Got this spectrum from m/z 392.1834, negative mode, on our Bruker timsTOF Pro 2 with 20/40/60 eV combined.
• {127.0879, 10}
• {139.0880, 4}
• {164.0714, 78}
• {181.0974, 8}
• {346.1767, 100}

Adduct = [M+HCOO]-
Candidate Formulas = C11H22F5N7 (-1.4 ppm), C18H25N3O4 (+2.0 ppm), C17H30ClNO4 (-3.3 ppm), C15H29ClF3NO2 (+3.8 ppm), C18H25F4NO (-5.8 ppm); 35 CHNOPSFCl formulas within 10 ppm
Formula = C18H25N3O4
Smiles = COc1cc(C(=O)NCCC(=O)N2CCN(C(C)=O)CC2)ccc1C
Name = N-[3-(4-acetylpiperazin-1-yl)-3-oxopropyl]-3-methoxy-4-methylbenzamide
